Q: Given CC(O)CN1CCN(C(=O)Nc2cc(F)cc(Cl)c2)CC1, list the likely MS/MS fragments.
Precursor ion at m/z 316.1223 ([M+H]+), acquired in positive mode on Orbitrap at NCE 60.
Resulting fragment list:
<moz>42.034 44.049 56.049 58.065 59.049 70.065 72.081 84.068 84.081 85.076 87.091 98.096 102.091 127.123 144.001 145.133</moz>
<intensity>16 16 91 8 14 42 57 34 53 7 9 100 13 74 14 92</intensity>
